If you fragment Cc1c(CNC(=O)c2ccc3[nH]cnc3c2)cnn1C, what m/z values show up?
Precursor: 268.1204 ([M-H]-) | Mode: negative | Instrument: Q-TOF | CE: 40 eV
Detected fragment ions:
115.0293:115 (C7H3N2-), 116.0374:485 (C7H4N2-), 117.0452:1000 (C7H5N2-), 142.0411:216 (C8H4N3-), 160.0513:29 (C8H6N3O-), 172.0526:61 (C9H6N3O-)
CCS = 174.2
